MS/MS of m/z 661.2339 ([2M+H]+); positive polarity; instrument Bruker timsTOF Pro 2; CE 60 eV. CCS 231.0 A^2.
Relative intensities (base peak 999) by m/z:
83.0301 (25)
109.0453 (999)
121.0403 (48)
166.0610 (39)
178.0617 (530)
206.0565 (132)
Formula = C16H15FN4O3
Smiles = c1(C#N)c(C)n(C)c(=O)n(CC(=O)NCc2ccc(F)cc2)c1=O
